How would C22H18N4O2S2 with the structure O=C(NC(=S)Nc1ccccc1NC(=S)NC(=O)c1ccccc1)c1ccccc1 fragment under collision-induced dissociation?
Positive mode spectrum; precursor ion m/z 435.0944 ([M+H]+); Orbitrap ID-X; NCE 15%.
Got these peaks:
105.0333 : 14.0 C7H5O+
122.0597 : 6.4 C7H8NO+
151.0321 : 100.0 C7H7N2S+
164.0162 : 2.3 C8H6NOS+
238.0972 : 8.2
255.0583 : 6.5 C14H11N2OS+
272.0850 : 2.1 C14H14N3OS+
297.0802 : 7.8
314.0412 : 24.2 C15H12N3OS2+
435.0930 : 8.8 C22H19N4O2S2+
